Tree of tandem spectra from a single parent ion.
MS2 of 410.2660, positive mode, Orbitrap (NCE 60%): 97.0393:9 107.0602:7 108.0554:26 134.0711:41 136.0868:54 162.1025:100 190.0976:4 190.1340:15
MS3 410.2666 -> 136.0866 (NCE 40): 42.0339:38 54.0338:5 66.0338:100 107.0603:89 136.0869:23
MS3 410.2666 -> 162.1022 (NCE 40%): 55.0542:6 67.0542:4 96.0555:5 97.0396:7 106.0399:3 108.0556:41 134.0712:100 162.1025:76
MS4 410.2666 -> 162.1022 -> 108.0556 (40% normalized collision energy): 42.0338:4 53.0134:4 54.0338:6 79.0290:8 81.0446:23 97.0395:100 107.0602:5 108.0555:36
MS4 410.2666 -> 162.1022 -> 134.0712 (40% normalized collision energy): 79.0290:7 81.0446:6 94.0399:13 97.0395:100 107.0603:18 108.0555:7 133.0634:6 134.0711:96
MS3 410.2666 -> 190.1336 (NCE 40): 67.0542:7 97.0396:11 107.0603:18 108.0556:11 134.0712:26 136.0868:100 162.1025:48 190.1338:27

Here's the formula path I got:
C22H32N7O+ -(C15H22N4O)-> C7H10N3+
C22H32N7O+ -(C13H20N4O)-> C9H12N3+ -(C4H6)-> C5H6N3+
C22H32N7O+ -(C13H20N4O)-> C9H12N3+ -(C2H4)-> C7H8N3+
C22H32N7O+ -(C11H16N4O)-> C11H16N3+
How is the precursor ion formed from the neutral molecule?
[M+H]+
Deduce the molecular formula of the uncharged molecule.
C22H31N7O
SMILES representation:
Cc1cc(N2CCC(N(C)C(=O)C3CCCN(c4ncccn4)C3)CC2)nc(C)n1
